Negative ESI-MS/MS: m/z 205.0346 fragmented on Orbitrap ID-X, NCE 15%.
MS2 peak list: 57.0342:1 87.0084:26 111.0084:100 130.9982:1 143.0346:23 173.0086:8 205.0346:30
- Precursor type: [M-H]-
- If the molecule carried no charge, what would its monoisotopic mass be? 206.0427
- Precursor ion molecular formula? C7H9O7-
- Fragment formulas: 143.0346 C6H7O4-; 111.0084 C5H3O3-; 87.0084 C3H3O3-
- Fragment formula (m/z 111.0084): C5H3O3-
- Determine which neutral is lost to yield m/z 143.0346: CH2O3
- Which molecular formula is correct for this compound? C7H10O7
- Count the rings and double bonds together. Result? 3
- Chemical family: Tricarboxylic acids and derivatives
- Natural-product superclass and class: Fatty acids / Fatty Acids and Conjugates / Hydroxy fatty acids
- Which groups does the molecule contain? carboxylic acid, ester, alcohol, methoxy
- Report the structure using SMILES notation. COC(=O)C(O)(CC(=O)O)CC(=O)O
- What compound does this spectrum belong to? 3-Hydroxy-3-(methoxycarbonyl)pentanedioic acid
- Found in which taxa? Citrus trifoliata
